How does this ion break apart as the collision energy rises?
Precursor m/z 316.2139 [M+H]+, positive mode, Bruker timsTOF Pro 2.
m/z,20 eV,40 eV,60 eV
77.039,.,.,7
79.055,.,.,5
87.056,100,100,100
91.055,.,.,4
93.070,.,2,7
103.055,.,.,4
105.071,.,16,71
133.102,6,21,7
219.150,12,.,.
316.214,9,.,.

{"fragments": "219.150 C13H19N2O+; 133.102 C10H13+; 87.056 C3H7N2O+", "formula": "C17H25N5O", "smiles": "CCc1nncn1CCNC(=O)NC(C)(C)c1cccc(C)c1"}
